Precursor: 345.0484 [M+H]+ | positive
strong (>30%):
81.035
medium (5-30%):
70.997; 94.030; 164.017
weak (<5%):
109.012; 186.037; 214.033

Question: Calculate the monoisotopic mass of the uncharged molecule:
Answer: 344.0402
Question: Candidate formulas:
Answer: C10H7F3N8OS (-1.3 ppm), C15H12N4O2S2 (+2.8 ppm), C16H12ClF3O3 (-4.6 ppm), C11H9F5N2O5 (-5.9 ppm), C17H13ClN2O2S (+7.3 ppm); 137 CHNOPSFCl formulas within 10 ppm
Question: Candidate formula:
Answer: C15H12N4O2S2
Question: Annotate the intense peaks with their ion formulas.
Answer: 164.017 C8H6NOS+; 81.035 C5H5O+
Question: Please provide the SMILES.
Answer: c1coc(Cn2cnnc2SCc2csc(-c3ccoc3)n2)c1
Question: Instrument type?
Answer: Bruker timsTOF Pro 2
Question: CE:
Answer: 60 eV
Question: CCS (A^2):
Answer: 174.8
